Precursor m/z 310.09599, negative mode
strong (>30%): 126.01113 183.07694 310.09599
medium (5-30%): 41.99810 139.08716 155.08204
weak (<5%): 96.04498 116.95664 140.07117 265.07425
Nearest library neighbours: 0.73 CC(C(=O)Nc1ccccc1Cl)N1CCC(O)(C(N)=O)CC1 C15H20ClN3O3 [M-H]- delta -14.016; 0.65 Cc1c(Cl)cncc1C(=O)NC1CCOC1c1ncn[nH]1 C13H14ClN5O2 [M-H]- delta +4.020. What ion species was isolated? [M-H]-. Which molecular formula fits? C14H18ClN3O3. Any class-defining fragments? 41.99810 = cyanate. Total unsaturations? 7. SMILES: c1ccc(Cl)c(NC(=O)CN2CCCC(O)(C(N)=O)C2)c1. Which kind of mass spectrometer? Orbitrap ID-X. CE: NCE 20.
